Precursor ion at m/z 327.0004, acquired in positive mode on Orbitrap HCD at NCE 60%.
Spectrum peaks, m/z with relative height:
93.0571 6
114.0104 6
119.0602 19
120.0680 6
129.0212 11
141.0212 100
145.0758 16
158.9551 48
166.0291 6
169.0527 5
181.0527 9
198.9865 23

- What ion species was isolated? [M+H]+
- Based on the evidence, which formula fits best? C12H12BrClN4
- 2D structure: Clc1cnccc1N1CC(Cn2cc(Br)cn2)C1
